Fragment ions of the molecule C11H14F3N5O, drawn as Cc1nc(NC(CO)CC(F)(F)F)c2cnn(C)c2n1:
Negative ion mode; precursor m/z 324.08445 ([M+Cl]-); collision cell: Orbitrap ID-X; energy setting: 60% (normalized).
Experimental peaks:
LARGE: 162.07791 [C7H8N5-]
MEDIUM: 198.07758, 171.06696 [C9H7N4-], 156.04355 [C8H4N4-], 121.05138, 65.01400
SMALL: 147.06725 [C7H7N4-]
